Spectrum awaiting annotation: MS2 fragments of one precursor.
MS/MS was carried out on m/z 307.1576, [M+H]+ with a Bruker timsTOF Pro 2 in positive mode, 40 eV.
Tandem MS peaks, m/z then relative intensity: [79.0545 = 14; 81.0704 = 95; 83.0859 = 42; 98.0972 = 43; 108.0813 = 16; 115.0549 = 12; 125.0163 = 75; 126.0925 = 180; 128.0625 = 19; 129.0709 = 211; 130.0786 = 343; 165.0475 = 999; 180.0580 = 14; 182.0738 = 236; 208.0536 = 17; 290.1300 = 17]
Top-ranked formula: C17H23ClN2O. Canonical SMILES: NC1CCCC(C(=O)N2CCCC2c2ccccc2Cl)C1. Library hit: 3-[2-(2-chlorophenyl)pyrrolidine-1-carbonyl]cyclohexan-1-amine.
